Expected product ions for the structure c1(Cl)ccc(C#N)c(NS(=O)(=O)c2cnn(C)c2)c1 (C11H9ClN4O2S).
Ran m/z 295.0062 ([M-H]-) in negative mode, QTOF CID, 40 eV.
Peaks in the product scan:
Large (above 30% of base peak)	153.033; 151.007; 149.999; 148.992; 115.031
Medium (5-30%)	295.007; 225.961; 200.003; 195.067; 189.010; 180.045; 140.038; 114.022; 81.047
Small (below 5%)	80.039; 77.966
